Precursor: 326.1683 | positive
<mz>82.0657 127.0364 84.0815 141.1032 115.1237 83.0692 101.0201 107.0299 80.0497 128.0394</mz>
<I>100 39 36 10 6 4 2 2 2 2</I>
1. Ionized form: [M+H]+
2. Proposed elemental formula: C16H21F2N3O2
3. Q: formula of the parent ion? C16H22F2N3O2+
4. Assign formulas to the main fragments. 141.1032 C7H13N2O+, 127.0364 C7H5F2+, 115.1237 C6H15N2+, 84.0815 C5H10N+, 82.0657 C5H8N+
5. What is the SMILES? CC(=O)N1CCC(CN(C)C(=O)NCc2cc(F)ccc2F)C1
6. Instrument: Bruker timsTOF Pro 2
7. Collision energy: 60 eV
8. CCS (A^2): 172.4
